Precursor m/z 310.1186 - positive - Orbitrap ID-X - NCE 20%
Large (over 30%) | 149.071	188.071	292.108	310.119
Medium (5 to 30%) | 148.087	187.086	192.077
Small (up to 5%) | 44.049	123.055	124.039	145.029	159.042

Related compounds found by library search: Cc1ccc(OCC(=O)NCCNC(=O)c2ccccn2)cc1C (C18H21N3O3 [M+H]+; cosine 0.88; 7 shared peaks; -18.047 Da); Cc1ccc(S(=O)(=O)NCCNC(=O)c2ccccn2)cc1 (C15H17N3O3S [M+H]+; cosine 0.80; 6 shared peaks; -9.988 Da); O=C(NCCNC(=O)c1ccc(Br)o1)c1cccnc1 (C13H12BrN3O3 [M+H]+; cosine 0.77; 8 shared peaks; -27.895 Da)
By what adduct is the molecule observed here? [M+H]+
Which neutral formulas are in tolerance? C17H15N3O3 (-0.1 ppm), C14H19ClF3NO (+1.9 ppm), C10H21ClN5O2P (-2.6 ppm), C11H21Cl2N5O (-3.2 ppm), C10H12FN9O2 (+4.9 ppm); 20 CHNOPSFCl formulas within 5 ppm
From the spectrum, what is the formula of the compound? C17H15N3O3
Which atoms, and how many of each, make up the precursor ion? C17H16N3O3+
Fragment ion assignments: 292.108 C17H14N3O2+, 192.077 C9H10N3O2+, 188.071 C11H10NO2+, 149.071 C8H9N2O+, 148.087 C8H10N3+
Mass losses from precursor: H2O (water) to 292.108
Structural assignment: O=C(NCCNC(=O)c1cc2ccccc2o1)c1ccccn1
Name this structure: N-{2-[(1-benzofuran-2-ylcarbonyl)amino]ethyl}-2-pyridinecarboxamide
